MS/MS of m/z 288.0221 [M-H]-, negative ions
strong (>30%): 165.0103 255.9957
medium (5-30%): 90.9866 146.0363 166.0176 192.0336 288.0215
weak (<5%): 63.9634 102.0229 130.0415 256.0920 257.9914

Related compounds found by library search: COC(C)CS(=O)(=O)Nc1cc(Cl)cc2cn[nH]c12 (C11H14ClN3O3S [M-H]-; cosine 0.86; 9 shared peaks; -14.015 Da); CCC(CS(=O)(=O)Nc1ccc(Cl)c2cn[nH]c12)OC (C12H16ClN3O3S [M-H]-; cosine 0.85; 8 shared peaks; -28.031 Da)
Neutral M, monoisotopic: 289.0288
Predicted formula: C10H12ClN3O3S
Report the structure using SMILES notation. COCCS(=O)(=O)Nc1ccc(Cl)c2cn[nH]c12
Which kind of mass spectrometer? Bruker timsTOF Pro 2
Collision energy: stepped 20/40/60 eV
Collision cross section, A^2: 158.4
